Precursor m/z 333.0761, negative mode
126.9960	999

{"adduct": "[M-H]-", "neutral_mass": "334.0833", "formula": "C15H15ClN4O3", "fragments": "126.9960 C6H4ClO-", "rdbe": "10", "smiles": "CC(CNC(=O)c1nccnc1C(N)=O)Oc1ccc(Cl)cc1", "instrument": "Bruker timsTOF Pro 2", "collision_energy": "40 eV", "ccs": "179.8"}
